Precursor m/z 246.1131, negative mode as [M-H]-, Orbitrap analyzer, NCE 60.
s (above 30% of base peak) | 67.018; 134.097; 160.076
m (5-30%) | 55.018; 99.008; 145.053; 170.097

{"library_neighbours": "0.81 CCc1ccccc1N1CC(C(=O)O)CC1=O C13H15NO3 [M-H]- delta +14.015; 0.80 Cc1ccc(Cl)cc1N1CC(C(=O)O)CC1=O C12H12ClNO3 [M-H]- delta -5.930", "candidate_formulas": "C12H19F2NS (-1.0 ppm), C14H17NO3 (-1.9 ppm), C7H14FN7O2 (+4.4 ppm), C7H17N7OS (-4.7 ppm); 7 CHNOPSFCl formulas within 5 ppm", "formula": "C14H17NO3", "smiles": "Cc1cc(C)c(N2CC(C(=O)O)CC2=O)c(C)c1"}
